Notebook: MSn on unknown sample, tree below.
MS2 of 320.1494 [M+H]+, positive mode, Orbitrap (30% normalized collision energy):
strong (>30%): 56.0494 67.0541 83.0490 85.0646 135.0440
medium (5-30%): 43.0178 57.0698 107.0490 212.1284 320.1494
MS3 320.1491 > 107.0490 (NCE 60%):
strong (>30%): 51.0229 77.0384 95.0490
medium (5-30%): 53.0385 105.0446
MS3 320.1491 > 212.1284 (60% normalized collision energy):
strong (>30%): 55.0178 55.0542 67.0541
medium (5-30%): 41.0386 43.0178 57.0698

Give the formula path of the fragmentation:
C17H22NO5+ -(C10H15NO4)-> C7H7O+
C17H22NO5+ -(C6H4O2)-> C11H18NO3+
1. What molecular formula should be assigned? C17H21NO5
2. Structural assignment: O=C(C1COc2ccccc2O1)N1CC(OCC2CCOC2)C1
